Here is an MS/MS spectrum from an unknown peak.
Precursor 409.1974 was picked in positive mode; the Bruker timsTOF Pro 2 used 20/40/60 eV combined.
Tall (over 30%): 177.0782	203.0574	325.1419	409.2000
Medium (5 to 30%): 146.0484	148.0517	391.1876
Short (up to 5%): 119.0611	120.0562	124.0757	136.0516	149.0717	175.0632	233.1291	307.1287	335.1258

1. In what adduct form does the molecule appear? [M+H]+
2. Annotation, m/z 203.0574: C9H7N4O2+
3. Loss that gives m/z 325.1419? C5H8O
4. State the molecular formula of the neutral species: C21H24N6O3
5. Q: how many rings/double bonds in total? 13
6. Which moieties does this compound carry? amide, benzene ring, pyrazole
7. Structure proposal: Cc1ccc(NC(=O)C(C)(C)C)cc1NC(=O)c1cnn(-c2ccc(=O)[nH]n2)c1C
